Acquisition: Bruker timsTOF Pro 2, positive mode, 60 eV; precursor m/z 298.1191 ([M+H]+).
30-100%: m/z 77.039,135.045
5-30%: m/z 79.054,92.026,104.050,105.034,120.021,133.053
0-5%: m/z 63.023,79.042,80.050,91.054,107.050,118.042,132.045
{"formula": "C16H15N3O3", "smiles": "C(C(=O)N1CC(C#C)C1)c1nnc(-c2ccccc2OC)o1"}
